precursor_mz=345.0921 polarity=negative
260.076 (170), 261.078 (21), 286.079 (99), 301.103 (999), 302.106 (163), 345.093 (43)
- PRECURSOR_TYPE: [M-H]-
- Neutral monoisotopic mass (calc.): 346.0987
- MolecularFormula: C17H18N2O4S
- Functional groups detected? carboxylic acid, amide, methoxy, benzene ring, thiazole
- Molecular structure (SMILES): COc1cc(C2(C(=O)NCc3nc(C(=O)O)cs3)CC2)ccc1C
- Which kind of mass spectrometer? Bruker timsTOF Pro 2
- Collision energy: 20 eV
- CCS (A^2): 183.9
